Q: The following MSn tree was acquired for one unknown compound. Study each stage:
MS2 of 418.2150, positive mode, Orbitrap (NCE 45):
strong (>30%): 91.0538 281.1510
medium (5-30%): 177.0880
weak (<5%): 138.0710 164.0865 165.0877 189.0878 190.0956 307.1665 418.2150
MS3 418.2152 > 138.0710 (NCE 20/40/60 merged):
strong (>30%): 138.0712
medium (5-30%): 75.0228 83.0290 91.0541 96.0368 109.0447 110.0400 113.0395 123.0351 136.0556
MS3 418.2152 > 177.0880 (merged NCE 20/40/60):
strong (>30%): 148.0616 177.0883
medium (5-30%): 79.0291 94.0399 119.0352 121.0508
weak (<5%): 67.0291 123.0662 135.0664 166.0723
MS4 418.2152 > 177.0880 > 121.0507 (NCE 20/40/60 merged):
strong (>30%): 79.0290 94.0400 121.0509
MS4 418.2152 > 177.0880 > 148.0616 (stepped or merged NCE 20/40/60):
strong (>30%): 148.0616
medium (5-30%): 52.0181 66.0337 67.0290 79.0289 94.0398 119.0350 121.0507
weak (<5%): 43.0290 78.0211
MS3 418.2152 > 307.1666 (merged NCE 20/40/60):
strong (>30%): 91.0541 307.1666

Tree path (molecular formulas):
C23H25FN7+ -(C15H16N6)-> C8H9FN+
C23H25FN7+ -(C16H16FN)-> C7H9N6+ -(C2H4N2)-> C5H5N4+
C23H25FN7+ -(C16H16FN)-> C7H9N6+ -(CH3N)-> C6H6N5+
C23H25FN7+ -(C6H6FN)-> C17H19N6+
Adduct: [M+H]+
Formula: C23H24FN7
Smiles: Cn1ncc2c(NCc3ccccc3)nc(N3CCN(c4ccc(F)cc4)CC3)nc21
